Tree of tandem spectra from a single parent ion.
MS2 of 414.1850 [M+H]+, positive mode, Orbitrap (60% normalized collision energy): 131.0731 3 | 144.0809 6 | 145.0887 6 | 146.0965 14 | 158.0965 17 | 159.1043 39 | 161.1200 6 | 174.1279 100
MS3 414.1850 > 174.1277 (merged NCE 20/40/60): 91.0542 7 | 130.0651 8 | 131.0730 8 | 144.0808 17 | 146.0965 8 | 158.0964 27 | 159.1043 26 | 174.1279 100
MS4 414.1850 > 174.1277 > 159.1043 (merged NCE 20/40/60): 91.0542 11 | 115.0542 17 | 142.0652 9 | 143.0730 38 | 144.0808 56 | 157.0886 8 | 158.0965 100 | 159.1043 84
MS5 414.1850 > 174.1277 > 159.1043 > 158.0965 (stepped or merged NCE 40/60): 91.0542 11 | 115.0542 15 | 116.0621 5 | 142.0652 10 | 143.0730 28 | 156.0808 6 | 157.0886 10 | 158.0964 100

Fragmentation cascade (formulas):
C22H28N3O3S+ -(C10H12N2O3S)-> C12H16N+ -(CH3)-> C11H13N+ -(H)-> C11H12N+
Q: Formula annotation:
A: C22H27N3O3S
Q: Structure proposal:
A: Cc1cc(C)c2c(c1)N(CC(=O)N1c3ccc(S(N)(=O)=O)cc3CC1C)CCC2
